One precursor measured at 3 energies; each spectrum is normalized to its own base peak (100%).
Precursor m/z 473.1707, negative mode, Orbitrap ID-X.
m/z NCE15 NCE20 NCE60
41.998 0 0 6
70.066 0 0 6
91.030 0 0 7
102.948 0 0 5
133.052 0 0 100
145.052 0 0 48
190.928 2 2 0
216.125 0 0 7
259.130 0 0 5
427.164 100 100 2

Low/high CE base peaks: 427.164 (C21H24ClN6O2-) / 133.052 (C6H5N4-).
1. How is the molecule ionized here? [M+HCOO]-
2. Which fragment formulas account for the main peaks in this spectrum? 427.164 C21H24ClN6O2-, 145.052 C7H5N4-, 133.052 C6H5N4-
3. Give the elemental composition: C21H25ClN6O2
4. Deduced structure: NC1(C(=O)NC(CCO)c2ccc(Cl)cc2)CCN(c2ncnc3[nH]ccc23)CC1
5. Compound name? capivasertib
